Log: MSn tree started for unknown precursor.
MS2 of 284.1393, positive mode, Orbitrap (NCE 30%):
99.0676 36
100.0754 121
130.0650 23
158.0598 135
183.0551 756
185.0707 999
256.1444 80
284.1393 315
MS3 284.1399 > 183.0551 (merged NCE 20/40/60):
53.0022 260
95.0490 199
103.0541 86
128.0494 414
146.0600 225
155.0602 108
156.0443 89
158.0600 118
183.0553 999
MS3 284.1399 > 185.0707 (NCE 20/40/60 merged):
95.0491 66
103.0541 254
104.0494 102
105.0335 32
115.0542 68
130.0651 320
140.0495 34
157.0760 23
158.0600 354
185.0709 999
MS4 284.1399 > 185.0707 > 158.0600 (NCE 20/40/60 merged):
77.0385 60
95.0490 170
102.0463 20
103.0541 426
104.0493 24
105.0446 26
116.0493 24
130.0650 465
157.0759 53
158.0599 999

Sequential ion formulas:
C16H18N3O2+ -(C5H11NO)-> C11H7N2O+
C16H18N3O2+ -(C5H9NO)-> C11H9N2O+ -(CHN)-> C10H8NO+
{"adduct": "[M+H]+", "formula": "C16H17N3O2", "smiles": "CC1CN(C(=O)c2cncnc2-c2ccccc2)CCO1"}
